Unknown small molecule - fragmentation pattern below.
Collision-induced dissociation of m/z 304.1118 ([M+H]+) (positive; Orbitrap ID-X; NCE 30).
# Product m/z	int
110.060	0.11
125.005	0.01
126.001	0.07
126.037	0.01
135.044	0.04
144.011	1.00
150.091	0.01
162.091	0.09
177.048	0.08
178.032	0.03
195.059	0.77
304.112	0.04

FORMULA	C15H17N3O2S
SMILES	Cc1ccc(OC2CCN(C(=O)c3csc(C)n3)C2)nc1
